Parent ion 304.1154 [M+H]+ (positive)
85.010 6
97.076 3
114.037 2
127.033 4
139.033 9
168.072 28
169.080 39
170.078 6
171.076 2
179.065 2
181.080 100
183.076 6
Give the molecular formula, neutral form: C12H21N3O2S2. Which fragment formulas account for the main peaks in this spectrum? 181.080 C9H13N2S+; 169.080 C8H13N2S+; 168.072 C8H12N2S+. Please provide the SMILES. c1sc(N2CCCC2)nc1CCNS(=O)(=O)CCC. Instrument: Bruker timsTOF Pro 2. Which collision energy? 40 eV. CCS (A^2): 166.1.
